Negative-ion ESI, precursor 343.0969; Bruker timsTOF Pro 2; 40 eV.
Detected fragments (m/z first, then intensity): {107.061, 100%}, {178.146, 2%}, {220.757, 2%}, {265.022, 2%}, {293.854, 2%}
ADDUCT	[M-H]-
FORMULA	C17H17ClN4O2
FRAGMENTS	107.061 C6H7N2-
GROUPS	lactam; urea; benzene ring; pyridine; aryl chloride
SMILES	Cc1cnccc1NC(=O)NC1CCN(c2ccc(Cl)cc2)C1=O
